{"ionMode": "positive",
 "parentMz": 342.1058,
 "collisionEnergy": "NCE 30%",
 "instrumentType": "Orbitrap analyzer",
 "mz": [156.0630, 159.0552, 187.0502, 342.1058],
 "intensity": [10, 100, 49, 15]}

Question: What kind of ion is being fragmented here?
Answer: [M+H]+
Question: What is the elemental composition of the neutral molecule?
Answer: C15H14F3N3O3
Question: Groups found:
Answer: amide; benzene ring; morpholine; trifluoromethyl
Question: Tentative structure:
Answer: O=C(Cc1n[nH]c(=O)c2ccccc12)N1CCOC(C(F)(F)F)C1
